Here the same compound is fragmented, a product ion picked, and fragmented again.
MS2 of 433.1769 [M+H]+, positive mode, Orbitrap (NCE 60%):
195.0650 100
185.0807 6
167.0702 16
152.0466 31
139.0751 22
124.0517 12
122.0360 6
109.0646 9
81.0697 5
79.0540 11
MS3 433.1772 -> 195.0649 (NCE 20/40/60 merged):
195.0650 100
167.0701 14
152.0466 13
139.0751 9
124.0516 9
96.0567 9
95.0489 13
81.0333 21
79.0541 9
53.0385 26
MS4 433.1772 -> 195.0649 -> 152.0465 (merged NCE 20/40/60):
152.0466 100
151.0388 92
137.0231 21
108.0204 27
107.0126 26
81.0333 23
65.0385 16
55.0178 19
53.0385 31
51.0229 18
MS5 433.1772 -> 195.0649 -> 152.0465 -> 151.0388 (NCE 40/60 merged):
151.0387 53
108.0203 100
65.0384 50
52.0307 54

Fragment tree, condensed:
C22H26FN2O6+ -(C12H15FN2O2)-> C10H11O4+ -(C2H3O)-> C8H8O3+ -(H)-> C8H7O3+
- Formula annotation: C22H25FN2O6
- Inferred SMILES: COc1cc(C(=O)OCC(=O)N2CCN(c3ccccc3F)CC2)cc(OC)c1OC
- Structure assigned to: 2-[4-(2-FLUOROPHENYL)PIPERAZIN-1-YL]-2-OXOETHYL 3,4,5-TRIMETHOXYBENZOATE
